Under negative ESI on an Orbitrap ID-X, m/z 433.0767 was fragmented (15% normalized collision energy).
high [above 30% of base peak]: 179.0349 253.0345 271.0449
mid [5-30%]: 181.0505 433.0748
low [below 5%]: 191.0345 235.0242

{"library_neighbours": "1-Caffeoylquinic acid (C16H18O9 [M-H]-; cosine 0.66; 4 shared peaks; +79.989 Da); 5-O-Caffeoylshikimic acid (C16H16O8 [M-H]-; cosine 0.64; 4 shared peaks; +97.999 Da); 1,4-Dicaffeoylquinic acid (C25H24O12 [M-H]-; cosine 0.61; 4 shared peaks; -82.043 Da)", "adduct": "[M-H]-", "formula": "C20H18O11", "diagnostic_ions": "179.0349 = caffeate", "np_class": "Shikimates and Phenylpropanoids > Phenylpropanoids (C6-C3)", "groups": "carboxylic acid; ester; phenol; alcohol; benzene ring", "smiles": "c1(O)ccc(CC(O)(C(=O)O)C(OC(=O)C=Cc2ccc(O)c(O)c2)C(=O)O)cc1O", "name": "Fukinolic acid", "main_family": "Ranunculaceae"}
